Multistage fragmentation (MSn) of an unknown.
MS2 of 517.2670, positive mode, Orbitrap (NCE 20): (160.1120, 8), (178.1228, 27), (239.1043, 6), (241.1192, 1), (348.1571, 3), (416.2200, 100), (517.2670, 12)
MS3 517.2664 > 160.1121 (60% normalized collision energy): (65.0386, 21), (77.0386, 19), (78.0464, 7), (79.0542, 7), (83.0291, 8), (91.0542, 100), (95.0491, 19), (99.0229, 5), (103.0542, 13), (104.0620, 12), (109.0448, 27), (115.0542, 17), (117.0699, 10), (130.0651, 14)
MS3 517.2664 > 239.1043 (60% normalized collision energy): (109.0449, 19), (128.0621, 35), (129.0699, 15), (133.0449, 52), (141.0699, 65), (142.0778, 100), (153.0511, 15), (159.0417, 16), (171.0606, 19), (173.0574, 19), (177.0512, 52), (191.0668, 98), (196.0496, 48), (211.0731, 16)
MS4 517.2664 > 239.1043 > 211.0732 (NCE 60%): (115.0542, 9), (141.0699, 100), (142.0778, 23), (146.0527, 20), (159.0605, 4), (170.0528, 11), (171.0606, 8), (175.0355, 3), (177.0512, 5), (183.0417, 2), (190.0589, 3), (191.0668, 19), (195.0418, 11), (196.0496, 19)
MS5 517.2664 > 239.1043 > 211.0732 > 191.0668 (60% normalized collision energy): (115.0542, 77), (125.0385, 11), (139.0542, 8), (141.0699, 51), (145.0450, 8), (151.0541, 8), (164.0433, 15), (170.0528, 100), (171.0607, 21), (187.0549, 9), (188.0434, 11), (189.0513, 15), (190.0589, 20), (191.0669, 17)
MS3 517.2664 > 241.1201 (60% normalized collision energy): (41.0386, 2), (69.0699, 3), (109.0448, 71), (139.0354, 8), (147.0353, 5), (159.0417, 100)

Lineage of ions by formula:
C29H36F3N2O3+ -(C18H22F3NO3)-> C11H14N+
C29H36F3N2O3+ -(C15H22N2O3)-> C14H14F3+ -(C2H4)-> C12H10F3+ -(FH)-> C12H9F2+
C29H36F3N2O3+ -(C15H20N2O3)-> C14H16F3+
Q: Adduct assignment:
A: [M+H]+
Q: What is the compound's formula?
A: C29H35F3N2O3
Q: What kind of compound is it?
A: Benzene and substituted derivatives / Trifluoromethylbenzenes
Q: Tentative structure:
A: CCc1cc(C(C)=NOCc2ccc(C3CCCCC3)c(C(F)(F)F)c2)ccc1CN1CC(C(=O)O)C1
Q: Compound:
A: Siponimod
